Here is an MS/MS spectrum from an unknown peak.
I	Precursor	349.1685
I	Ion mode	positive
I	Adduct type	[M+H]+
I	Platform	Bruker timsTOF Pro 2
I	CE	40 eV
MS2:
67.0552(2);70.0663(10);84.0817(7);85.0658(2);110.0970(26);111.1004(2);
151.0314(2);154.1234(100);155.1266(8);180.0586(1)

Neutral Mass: 348.1605
Precursor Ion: C19H26ClN2O2+
Fragments: 154.1234 C9H16NO+, 110.0970 C7H12N+, 84.0817 C5H10N+, 70.0663 C4H8N+
Diagnostic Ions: 70.0663 = pyrrolinium (proline/pyrrolidine immonium)
Formula: C19H25ClN2O2
Rdbe: 8
Groups: amide, tertiary amine, benzene ring, pyrrolidine, aryl chloride
Smiles: O=C(NC1CC1c1ccc(Cl)cc1)C1CCCN1C1CCOCC1
